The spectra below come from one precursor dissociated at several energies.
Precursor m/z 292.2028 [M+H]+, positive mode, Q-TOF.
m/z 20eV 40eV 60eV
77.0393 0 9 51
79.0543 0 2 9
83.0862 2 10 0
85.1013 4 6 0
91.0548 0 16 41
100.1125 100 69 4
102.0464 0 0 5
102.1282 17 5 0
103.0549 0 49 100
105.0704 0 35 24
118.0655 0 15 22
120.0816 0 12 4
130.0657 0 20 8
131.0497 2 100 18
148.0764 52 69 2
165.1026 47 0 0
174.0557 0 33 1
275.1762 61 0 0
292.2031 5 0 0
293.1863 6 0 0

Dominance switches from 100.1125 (C6H14N+) to 103.0549 (C8H7+) across the collision energy range.
1. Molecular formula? C16H25N3O2
2. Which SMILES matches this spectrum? CCC(CC)CNC(=O)NCCc1cccc(C(N)=O)c1
